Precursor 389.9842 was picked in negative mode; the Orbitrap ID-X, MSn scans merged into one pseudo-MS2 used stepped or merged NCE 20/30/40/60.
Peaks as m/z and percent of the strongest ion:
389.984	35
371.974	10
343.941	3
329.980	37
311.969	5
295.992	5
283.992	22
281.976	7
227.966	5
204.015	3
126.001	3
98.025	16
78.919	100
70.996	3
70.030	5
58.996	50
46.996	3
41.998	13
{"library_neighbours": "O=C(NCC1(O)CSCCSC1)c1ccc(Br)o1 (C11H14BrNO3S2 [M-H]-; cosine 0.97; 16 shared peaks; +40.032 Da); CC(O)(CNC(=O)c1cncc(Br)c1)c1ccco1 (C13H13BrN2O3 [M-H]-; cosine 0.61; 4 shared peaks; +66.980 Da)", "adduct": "[M-H]-", "formula": "C14H18BrNO3S2", "fragments": "329.980 C12H13BrNO3S-, 78.919 Br-, 58.996 C2H3S-", "rdbe": "6", "smiles": "Brc1ccc(OC)cc1C(=O)NCC1(O)CSCCSC1"}
